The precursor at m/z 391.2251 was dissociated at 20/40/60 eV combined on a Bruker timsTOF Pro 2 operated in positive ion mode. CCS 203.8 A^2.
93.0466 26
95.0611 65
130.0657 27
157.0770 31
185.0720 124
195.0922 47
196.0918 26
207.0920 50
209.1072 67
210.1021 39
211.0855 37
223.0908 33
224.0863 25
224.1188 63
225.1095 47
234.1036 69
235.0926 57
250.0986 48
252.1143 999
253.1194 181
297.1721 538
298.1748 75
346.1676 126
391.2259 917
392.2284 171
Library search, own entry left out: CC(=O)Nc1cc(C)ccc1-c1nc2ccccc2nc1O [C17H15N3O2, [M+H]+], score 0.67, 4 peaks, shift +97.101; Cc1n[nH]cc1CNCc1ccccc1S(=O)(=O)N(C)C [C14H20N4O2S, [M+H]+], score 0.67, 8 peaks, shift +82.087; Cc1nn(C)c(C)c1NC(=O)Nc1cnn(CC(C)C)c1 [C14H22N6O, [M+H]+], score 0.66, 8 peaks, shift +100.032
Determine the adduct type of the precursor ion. [M+H]+
What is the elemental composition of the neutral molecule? C22H26N6O
Key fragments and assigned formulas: 346.1676 C20H20N5O+; 297.1721 C17H21N4O+; 252.1143 C15H14N3O+
Detected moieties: amide, tertiary amine, benzene ring, piperidine, pyrazole, pyrimidine
Compound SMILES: CCNC(=O)c1cn(-c2ccccc2)nc1C1CCCN(Cc2cncnc2)C1
